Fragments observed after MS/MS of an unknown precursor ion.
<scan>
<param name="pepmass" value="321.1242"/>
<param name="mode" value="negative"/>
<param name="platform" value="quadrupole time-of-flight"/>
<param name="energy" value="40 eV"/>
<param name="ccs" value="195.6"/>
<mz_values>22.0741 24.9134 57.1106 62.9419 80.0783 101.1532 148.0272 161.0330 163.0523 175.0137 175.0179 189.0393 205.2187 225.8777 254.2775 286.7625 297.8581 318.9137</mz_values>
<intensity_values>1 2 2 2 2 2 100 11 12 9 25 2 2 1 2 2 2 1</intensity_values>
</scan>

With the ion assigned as [M-H]-, the free molecule has mass 321.1242 + 1.0073 = 322.1315.
Only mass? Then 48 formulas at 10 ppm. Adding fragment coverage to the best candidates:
C19H18N2O3 -0.8 ppm, 87%
C11H20ClFN6O2 -1.7 ppm, 87%
C12H18N8OS -3.0 ppm, 88%
C12H15FN8O2 +4.0 ppm, 88%
C15H14N8O +7.5 ppm, 83%
Tied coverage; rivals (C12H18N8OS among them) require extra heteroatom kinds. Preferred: C19H18N2O3, -0.8 ppm, RDBE 12.
Fragment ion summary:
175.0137 C8H3N2O3-, loss of C11H14
161.0330 C8H5N2O2-, loss of C11H12O
148.0272 C7H4N2O2-, loss of C12H13O
Output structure O=c1oc2cc(NC(=O)C3CCCc4ccccc43)ccc2n1C, formula C19H18N2O3.
